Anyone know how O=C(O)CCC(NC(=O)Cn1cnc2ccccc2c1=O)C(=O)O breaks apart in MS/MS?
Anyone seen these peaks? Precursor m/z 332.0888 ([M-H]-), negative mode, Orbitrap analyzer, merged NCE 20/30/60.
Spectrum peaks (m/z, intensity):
above 30% of base peak: 102.055 [C4H8NO2-],124.039 [C6H6NO2-],145.040 [C8H5N2O-],146.045 [C5H8NO4-],159.055 [C9H7N2O-]
5-30%: 41.998 [CNO-],128.034 [C5H6NO3-],332.087 [C15H14N3O6-]
